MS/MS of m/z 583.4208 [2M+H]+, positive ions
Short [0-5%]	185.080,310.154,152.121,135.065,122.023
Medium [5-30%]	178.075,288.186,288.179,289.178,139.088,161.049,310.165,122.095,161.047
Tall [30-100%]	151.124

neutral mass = 291.2059
formula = C15H25N5O
precursor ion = C30H51N10O2+
fragments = 151.124 C9H15N2+; 139.088 C7H11N2O+; 122.095 C8H12N+
smiles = o1c(NCc2c(CC)nn(C)c2CC)nnc1C(C)(C)C
name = 5-tert-butyl-N-[(3,5-diethyl-1-methyl-1H-pyrazol-4-yl)methyl]-1,3,4-oxadiazol-2-amine
instrument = Bruker timsTOF Pro 2
collision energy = 60 eV
ccs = 246.9
